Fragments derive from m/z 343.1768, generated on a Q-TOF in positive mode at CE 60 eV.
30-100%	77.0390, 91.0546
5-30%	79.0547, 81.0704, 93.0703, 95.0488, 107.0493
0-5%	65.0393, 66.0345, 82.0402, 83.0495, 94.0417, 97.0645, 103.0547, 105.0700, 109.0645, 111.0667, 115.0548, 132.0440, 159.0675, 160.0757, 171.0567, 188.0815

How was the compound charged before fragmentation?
[M+H]+
What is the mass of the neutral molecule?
342.1692
Which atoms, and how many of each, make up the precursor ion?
C18H23N4O3+
Major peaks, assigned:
107.0493 C7H7O+; 103.0547 C8H7+; 95.0488 C6H7O+; 93.0703 C7H9+; 91.0546 C7H7+; 81.0704 C6H9+; 79.0547 C6H7+; 77.0390 C6H5+
Peak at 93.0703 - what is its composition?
C7H9+
Which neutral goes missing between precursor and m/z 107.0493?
C11H16N4O2
Signature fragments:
77.0390 = phenyl
Elemental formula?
C18H22N4O3
Double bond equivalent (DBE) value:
10
What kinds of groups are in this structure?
amide; benzene ring
Molecular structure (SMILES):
O=C(NCc1nc(COc2ccccc2)n[nH]1)C1CC12CCOCC2
